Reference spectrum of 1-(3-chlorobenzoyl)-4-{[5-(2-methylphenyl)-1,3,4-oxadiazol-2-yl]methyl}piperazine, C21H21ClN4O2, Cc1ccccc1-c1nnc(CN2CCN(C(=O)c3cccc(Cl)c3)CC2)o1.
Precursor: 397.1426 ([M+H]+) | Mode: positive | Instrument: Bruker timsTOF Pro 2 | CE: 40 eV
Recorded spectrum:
98.084 = 8, 138.995 = 100, 182.037 = 38, 208.053 = 13, 237.080 = 94
Collision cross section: 202.6
